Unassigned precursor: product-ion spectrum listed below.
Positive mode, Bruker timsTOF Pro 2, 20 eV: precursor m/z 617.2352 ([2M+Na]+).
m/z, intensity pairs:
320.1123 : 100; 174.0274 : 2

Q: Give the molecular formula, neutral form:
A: C15H15N5O2
Q: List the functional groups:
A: nitrile; urea; benzene ring
Q: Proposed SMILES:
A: CN(Cc1ccc(C#N)cc1)C(=O)Nc1nccn(C)c1=O
